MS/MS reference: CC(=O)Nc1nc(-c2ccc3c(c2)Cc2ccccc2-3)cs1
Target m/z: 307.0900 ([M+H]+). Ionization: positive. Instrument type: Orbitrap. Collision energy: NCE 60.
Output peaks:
[44.9794,0.08] [59.9902,0.03] [165.0700,0.03] [C13H9+] [178.0780,0.10] [179.0855,0.83] [189.0699,0.24] [190.0777,0.44] [197.0420,0.02] [204.0808,0.06] [205.0885,0.07] [206.0965,0.24] [207.1041,0.02] [208.0344,0.11] [211.0577,0.09] [221.0422,0.13] [222.0498,0.14] [223.0578,0.69] [238.0686,0.28] [248.0526,0.04] [C16H10NS+] [265.0795,1.00] [C16H13N2S+]
